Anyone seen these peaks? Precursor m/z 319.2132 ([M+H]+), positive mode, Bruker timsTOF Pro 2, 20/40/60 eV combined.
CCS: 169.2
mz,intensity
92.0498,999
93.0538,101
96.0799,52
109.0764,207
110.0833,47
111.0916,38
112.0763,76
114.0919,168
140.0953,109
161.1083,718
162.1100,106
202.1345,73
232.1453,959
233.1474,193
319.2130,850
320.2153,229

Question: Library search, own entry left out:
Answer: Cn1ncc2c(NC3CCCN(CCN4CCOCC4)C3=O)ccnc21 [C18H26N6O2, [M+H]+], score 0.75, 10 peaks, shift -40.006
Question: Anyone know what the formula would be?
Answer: C17H26N4O2
Question: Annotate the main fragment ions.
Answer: 232.1453 C13H18N3O+; 202.1345 C12H16N3+; 161.1083 C10H13N2+; 140.0953 C7H12N2O+; 114.0919 C6H12NO+; 112.0763 C6H10NO+; 109.0764 C6H9N2+; 92.0498 C6H6N+
Question: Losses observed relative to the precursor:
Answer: C4H9NO (morpholine) to 232.1453
Question: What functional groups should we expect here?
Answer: lactam, secondary amine, tertiary amine, pyridine, morpholine
Question: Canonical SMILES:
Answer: O=C1C(NCc2cccnc2)CCCN1CCN1CCOCC1
